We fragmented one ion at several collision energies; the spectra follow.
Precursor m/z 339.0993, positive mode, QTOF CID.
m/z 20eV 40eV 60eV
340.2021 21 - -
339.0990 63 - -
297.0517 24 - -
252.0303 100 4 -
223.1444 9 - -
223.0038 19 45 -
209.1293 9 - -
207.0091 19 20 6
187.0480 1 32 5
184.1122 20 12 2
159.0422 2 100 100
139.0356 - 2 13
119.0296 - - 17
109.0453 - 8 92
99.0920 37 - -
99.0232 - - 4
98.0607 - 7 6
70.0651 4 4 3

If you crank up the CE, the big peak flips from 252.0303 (C9H9F3NO2S+) to 159.0422 (C8H6F3+).
1. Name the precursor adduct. [M+H]+
2. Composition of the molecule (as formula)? C13H17F3N2O3S
3. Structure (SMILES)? Cc1ccc(S(=O)(=O)NCC(=O)NC(C)C)cc1C(F)(F)F
